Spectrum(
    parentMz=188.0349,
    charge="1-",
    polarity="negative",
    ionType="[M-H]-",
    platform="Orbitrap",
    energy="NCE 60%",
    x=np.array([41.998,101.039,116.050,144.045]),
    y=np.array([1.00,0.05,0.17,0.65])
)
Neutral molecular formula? C10H7NO3. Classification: Organoheterocyclic compounds > Isoquinolines and derivatives. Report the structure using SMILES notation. O=C(O)c1c[nH]c(=O)c2ccccc12.
